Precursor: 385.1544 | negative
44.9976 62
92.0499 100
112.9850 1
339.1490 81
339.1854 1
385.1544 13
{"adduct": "[M+HCOO]-", "formula": "C15H24N4O3S", "fragments": "339.1490 C15H23N4O3S-, 92.0499 C6H6N-", "neutral_losses": "CH2O2 (formic acid from the adduct) to 339.1490", "smiles": "CN(C)S(=O)(=O)N1CCC(CNC(=O)Nc2ccccc2)CC1", "instrument": "Orbitrap ID-X", "collision_energy": "merged NCE 15/20/60"}
